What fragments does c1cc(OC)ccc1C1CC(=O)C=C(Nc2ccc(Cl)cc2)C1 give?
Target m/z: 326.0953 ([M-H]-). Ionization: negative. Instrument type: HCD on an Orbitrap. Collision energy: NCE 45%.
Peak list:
strong (>30%): 282.068 310.063 326.094
medium (5-30%): 126.011 164.026 185.060 204.021 268.052 275.094 284.084 311.071
weak (<5%): 57.034 119.050 132.057 150.011 166.042 175.076 205.029 218.037 247.099
